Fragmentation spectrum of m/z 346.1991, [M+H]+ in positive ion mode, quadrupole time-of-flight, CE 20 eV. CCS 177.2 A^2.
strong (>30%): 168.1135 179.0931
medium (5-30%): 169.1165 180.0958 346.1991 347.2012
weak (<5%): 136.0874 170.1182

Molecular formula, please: C16H23N7O2
Structure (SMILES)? Cc1nc2n(n1)CCCC2NC(=O)N1CCOC(Cn2cccn2)C1
